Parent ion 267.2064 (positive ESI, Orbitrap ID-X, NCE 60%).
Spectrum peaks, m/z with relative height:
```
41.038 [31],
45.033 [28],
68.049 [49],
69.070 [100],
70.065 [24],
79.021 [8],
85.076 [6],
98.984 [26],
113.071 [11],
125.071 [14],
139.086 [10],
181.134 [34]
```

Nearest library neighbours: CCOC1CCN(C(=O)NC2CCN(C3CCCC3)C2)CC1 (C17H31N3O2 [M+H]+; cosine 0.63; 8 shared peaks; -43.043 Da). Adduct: [M+H]+. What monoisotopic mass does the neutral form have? 266.1994. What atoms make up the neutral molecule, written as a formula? C15H26N2O2. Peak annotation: 181.134 C10H17N2O+; 69.070 C5H9+; 68.049 C4H6N+. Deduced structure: CC(C)C1COC(C(C)(C)C2=NC(C(C)C)CO2)=N1.
